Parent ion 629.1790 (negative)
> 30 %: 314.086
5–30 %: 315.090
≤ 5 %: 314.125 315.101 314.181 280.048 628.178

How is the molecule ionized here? [2M-H]-. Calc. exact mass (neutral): 315.0929. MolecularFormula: C17H17NO3S. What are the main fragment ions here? 314.086 C17H16NO3S-. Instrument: Bruker timsTOF Pro 2. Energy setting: 20 eV. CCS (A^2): 241.6.
